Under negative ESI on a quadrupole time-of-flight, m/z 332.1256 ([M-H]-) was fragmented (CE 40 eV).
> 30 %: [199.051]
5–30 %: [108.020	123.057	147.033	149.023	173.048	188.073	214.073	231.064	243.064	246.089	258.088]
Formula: C16H19N3O5
Anyone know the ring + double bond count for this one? 9
Molecular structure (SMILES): CC(C)(C(=O)O)n1cc(NC(=O)c2ccc(OC)cc2OC)cn1
